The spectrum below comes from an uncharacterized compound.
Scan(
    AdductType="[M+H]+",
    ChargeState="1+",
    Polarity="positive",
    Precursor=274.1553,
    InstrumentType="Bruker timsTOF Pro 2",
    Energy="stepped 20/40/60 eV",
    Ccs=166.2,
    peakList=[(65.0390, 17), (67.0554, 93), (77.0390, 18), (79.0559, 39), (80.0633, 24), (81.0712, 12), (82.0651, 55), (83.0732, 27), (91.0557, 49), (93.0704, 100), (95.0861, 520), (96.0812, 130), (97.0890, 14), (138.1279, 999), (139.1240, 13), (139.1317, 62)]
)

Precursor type [M+H]+; M(neutral) = 274.1553 - 1.0073 = 273.1480 Da.
Entry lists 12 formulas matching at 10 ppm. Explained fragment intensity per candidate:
C15H19N3O2 +1.1 ppm, 97%
C12H20FN3O3 -3.1 ppm, 97%
C10H20ClN7 +4.2 ppm, 97%
Fragment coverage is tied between C15H19N3O2 and C10H20ClN7; the assignment is C15H19N3O2 (+1.1 ppm, RDBE 8).
Assign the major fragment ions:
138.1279 C9H16N+, loss of C6H4N2O2
96.0812 C6H10N+, loss of C9H10N2O2
95.0861 C7H11+, loss of C8H9N3O2
93.0704 C7H9+, loss of C8H11N3O2
91.0557 C7H7+, loss of C8H13N3O2
82.0651 C5H8N+, loss of C10H12N2O2
67.0554 C5H7+, loss of C10H13N3O2
It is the C15H19N3O2 compound drawn as CN(Cc1nc(-c2ccoc2)no1)C(C1CC1)C1CC1.
